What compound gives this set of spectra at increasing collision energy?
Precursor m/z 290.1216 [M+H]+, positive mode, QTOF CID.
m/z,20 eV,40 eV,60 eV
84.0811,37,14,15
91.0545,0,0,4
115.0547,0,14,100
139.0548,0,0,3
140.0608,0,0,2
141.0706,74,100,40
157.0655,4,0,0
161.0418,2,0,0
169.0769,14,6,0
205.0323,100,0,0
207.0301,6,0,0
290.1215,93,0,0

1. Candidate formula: C16H19NO2S
2. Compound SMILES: Cc1ccc2cc(S(=O)(=O)N3CCCCC3)ccc2c1
